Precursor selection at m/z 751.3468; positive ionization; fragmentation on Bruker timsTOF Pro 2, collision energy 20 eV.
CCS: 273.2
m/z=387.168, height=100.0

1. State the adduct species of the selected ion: [2M+Na]+
2. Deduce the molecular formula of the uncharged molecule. C22H24N2O3
3. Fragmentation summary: 387.168 C22H24N2NaO3+
